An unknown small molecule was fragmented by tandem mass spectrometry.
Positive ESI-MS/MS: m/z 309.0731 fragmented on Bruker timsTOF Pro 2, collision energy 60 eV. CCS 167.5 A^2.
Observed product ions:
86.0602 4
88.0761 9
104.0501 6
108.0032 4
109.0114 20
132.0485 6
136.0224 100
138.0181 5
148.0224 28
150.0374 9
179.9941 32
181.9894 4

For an [M+H]+ ion, the uncharged species has mass 309.0731 - 1.0073 = 308.0658 Da.
At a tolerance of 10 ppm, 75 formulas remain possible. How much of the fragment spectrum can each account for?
C14H16N2O2S2 +1.6 ppm, 98%
C9H11F3N6OS -2.9 ppm, 100%
C9H8F4N6O2 +4.3 ppm, 98%
Fragments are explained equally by C14H16N2O2S2 and C9H11F3N6OS; identified formula C14H16N2O2S2 (+1.6 ppm, RDBE 8).
Fragment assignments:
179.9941 C8H6NS2+, loss of C6H11NO2
150.0374 C8H8NS+, loss of C6H9NO2S
148.0224 C8H6NS+, loss of C6H11NO2S
136.0224 C7H6NS+, loss of C7H11NO2S
132.0485 C5H10NOS+, loss of C9H7NOS
88.0761 C4H10NO+, loss of C10H7NOS2
86.0602 C4H8NO+, loss of C10H9NOS2
Substructures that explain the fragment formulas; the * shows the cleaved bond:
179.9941 *SCc1nc2ccccc2s1
150.0374 *Cc1nc2ccccc2s1
148.0224 *Cc1nc2ccccc2s1
136.0224 *c1nc2ccccc2s1
All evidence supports C14H16N2O2S2 with the connectivity c1cccc2nc(CSCC(=O)N3CCOCC3)sc12.
